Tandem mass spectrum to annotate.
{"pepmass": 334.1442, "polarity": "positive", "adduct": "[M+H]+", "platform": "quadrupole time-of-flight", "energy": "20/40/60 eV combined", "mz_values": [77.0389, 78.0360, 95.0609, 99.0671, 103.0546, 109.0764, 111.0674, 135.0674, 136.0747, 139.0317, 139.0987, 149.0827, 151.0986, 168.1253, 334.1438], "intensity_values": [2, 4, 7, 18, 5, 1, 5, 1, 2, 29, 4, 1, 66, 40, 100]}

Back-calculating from [M+H]+, 334.1442 - 1.0073 yields a neutral mass of 333.1369 Da.
Accurate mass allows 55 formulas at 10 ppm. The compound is C16H20ClN5O (+3.9 ppm, 9 rings plus double bonds).
Given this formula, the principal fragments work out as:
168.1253 C7H14N5+, loss of C9H7ClO
151.0986 C7H11N4+, loss of C9H10ClNO
139.0987 C6H11N4+, loss of C10H10ClNO
139.0317 C8H8Cl+, loss of C8H13N5O
111.0674 C4H7N4+, loss of C12H14ClNO
103.0546 C8H7+, loss of C8H14ClN5O
99.0671 C3H7N4+, loss of C13H14ClNO
Proposed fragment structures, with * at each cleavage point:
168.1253 *N1CCCC1c1nc(N)n(C)n1
139.0987 *CCC(*)c1nc(N)n(C)n1
139.0317 *Cc1cccc(C)c1Cl
111.0674 *C(*)c1nc(N)n(C)n1
This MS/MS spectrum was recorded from N1(C(=O)Cc2cccc(C)c2Cl)CCCC1c1nc(N)n(C)n1, which has the formula C16H20ClN5O.
